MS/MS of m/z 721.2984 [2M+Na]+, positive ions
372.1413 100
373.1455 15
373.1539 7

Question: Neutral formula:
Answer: C19H19N5O2
Question: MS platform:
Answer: Bruker timsTOF Pro 2
Question: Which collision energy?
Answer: 20/40/60 eV combined
Question: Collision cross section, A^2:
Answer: 260.6
